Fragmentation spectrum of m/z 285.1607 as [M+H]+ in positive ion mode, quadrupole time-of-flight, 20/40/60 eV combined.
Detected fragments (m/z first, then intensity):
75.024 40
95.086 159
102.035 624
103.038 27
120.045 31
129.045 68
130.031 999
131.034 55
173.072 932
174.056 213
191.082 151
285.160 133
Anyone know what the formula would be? C17H20N2O2. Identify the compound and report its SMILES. N#Cc1cccc(C(=O)N2CCOCC23CCCCC3)c1. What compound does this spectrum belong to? 3-{4-oxa-1-azaspiro[5.5]undecane-1-carbonyl}benzonitrile.
